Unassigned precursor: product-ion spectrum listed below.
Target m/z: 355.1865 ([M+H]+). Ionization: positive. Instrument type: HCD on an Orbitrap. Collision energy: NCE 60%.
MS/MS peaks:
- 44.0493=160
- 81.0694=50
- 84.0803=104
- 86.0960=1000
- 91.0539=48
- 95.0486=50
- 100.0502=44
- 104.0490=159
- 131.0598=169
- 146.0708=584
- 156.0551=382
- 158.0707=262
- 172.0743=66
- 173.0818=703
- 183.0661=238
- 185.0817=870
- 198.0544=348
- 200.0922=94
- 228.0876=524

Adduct [M+H]+ -> M = 355.1865 - 1.0073 = 354.1792 Da
Filtering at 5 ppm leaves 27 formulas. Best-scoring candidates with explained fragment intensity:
C13H23ClN10 -1.0 ppm, 64%
C14H27FN2O7 -2.8 ppm, 39%
C18H22N6O2 -3.4 ppm, 99%
C16H21F3N6 +3.5 ppm, 78%
C10H24ClFN10O -4.2 ppm, 39%
Record: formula C18H22N6O2; mass accuracy -3.4 ppm; RDBE 11; chosen by fragment support.
What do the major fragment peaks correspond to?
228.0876 C11H10N5O+, loss of C7H13NO
200.0922 C10H10N5+, loss of C8H13NO2
158.0707 C9H8N3+, loss of C9H15N3O2
156.0551 C9H6N3+, loss of C9H17N3O2
146.0708 C8H8N3+, loss of C10H15N3O2
131.0598 C8H7N2+, loss of C10H16N4O2
86.0960 C5H12N+, loss of C13H11N5O2
84.0803 C5H10N+, loss of C13H13N5O2
44.0493 C2H6N+, loss of C16H17N5O2
Our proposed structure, CC(=O)NC(CC(C)C)c1nc(Cc2nncn2-c2ccccc2)no1, matches the formula C18H22N6O2.
